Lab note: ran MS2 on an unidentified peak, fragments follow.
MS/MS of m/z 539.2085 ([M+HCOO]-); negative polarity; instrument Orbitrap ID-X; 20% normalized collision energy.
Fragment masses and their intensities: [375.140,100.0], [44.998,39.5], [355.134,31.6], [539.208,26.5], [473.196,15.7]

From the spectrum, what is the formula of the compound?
C26H32F2O7
Can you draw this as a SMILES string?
CC(=O)OCC(=O)C12OC(C)(C)OC1CC1C3CC(F)C4=CC(=O)C=CC4(C)C3(F)C(O)CC12C
Name:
fluocinonide
